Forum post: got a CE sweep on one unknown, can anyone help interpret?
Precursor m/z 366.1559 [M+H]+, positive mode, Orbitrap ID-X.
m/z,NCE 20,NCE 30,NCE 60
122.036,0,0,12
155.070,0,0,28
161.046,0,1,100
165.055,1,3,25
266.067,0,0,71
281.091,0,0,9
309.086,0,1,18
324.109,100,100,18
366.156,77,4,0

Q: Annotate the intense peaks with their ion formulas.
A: 324.109 C16H14N5O3+, 309.086 C15H11N5O3+, 122.036 C7H6O2+
Q: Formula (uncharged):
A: C19H19N5O3
Q: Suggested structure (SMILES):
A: COc1cc(OC)cc(-c2nc(-c3ccc4nnn(C(C)C)c4c3)no2)c1
Q: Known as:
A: 6-[5-(3,5-DIMETHOXYPHENYL)-1,2,4-OXADIAZOL-3-YL]-1-(PROPAN-2-YL)-1H-1,2,3-BENZOTRIAZOLE
